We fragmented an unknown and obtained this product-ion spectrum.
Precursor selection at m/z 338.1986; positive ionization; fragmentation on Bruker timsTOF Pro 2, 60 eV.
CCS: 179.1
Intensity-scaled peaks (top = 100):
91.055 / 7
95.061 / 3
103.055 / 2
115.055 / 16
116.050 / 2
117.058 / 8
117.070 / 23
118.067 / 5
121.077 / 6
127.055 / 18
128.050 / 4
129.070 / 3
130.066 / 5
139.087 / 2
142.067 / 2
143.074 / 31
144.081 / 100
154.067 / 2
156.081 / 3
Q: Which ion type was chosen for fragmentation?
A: [M+H]+
Q: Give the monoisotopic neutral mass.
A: 337.1903
Q: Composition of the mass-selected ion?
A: C19H24N5O+
Q: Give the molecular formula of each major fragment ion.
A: 144.081 C10H10N+; 143.074 C10H9N+; 130.066 C9H8N+; 127.055 C10H7+; 121.077 C7H9N2+; 118.067 C8H8N+; 117.058 C8H7N+; 115.055 C9H7+
Q: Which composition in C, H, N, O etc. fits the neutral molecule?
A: C19H23N5O
Q: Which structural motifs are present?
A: amide; tertiary amine; benzene ring; indole; pyrazole
Q: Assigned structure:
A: Cc1cnn(C2CN(CC(=O)NCCc3c[nH]c4ccccc34)C2)c1
Q: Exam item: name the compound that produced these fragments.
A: N-[2-(1H-indol-3-yl)ethyl]-2-[3-(4-methyl-1H-pyrazol-1-yl)azetidin-1-yl]acetamide
